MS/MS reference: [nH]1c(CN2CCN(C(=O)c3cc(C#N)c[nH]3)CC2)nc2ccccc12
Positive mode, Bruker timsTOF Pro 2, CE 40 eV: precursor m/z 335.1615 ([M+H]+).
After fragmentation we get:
mass;intensity;annotation
70.0660;0.022;C4H8N+
84.0686;0.022;C4H8N2+
87.0920;0.043;C4H11N2+
99.0922;0.911;C5H11N2+
104.0500;0.068;
119.0607;0.041;C7H7N2+
131.0608;1.000;C8H7N2+
162.0668;0.022;C8H8N3O+
188.0824;0.028;C10H10N3O+
217.1091;0.240;C11H13N4O+
217.1458;0.055;C12H17N4+
